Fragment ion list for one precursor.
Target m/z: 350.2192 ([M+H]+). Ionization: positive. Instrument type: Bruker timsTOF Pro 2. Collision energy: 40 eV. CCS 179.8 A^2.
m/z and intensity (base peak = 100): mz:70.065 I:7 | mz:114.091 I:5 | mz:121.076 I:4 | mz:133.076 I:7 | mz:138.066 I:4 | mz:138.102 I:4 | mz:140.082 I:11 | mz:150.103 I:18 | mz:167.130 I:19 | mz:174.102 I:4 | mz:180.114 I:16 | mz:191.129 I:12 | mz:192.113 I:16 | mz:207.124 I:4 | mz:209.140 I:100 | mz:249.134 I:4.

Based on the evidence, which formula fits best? C17H27N5O3. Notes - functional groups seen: amide; piperidine; pyrazole. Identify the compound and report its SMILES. CC(=O)Nc1c[nH]nc1C1CCCN(C(=O)CNC(=O)C(C)(C)C)C1. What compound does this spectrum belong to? N-{2-[3-(4-acetamido-1H-pyrazol-3-yl)piperidin-1-yl]-2-oxoethyl}-2,2-dimethylpropanamide.
